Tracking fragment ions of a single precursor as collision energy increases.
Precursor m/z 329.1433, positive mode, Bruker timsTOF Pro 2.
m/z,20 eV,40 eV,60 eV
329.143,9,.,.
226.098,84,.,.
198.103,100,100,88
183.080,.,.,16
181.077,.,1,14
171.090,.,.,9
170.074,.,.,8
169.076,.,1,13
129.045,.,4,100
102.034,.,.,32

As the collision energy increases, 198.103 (C12H12N3+) gives way to 129.045 (C8H5N2+) as the dominant ion.
- Identify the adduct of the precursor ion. [M+H]+
- Top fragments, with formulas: 226.098 C13H12N3O+; 198.103 C12H12N3+; 181.077 C12H9N2+; 169.076 C11H9N2+; 129.045 C8H5N2+
- Empirical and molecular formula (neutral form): C17H20N4OS
- What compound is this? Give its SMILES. O=C(C1CCCN1c1cnc2ccccc2n1)N1CCSCC1
